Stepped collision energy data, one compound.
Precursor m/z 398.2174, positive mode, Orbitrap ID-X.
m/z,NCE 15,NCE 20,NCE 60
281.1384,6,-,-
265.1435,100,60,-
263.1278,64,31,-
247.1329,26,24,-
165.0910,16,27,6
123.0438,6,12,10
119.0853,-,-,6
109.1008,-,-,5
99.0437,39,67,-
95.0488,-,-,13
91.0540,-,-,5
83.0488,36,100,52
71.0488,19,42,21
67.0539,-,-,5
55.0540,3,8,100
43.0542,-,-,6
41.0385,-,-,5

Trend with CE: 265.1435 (C15H21O4+) dominant early, 55.0540 (C4H7+) dominant late.
Q: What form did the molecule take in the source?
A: [M+NH4]+
Q: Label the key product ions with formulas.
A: 265.1435 C15H21O4+, 263.1278 C15H19O4+, 247.1329 C15H19O3+, 165.0910 C10H13O2+, 123.0438 C7H7O2+, 99.0437 C5H7O2+, 95.0488 C6H7O+, 83.0488 C5H7O+
Q: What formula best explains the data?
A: C20H28O7
Q: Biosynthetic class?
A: Terpenoids > Sesquiterpenoids > Germacrane sesquiterpenoids
Q: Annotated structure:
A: CC=C(C)C(=O)OC1C=C(CO)C(=O)C(OC(=O)C(C)=CCO)C1C(C)C
